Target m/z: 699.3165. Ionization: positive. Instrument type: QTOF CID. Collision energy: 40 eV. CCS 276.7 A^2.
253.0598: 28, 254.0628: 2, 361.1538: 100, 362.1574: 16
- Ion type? [2M+Na]+
- Molecular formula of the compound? C20H22N2O3
- Interpreted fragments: 253.0598 C14H9N2O3+
- Proposed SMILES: c1cc(OC)ccc1-c1ocnc1C(=O)N1CC2(CCC2)C1C1CC1
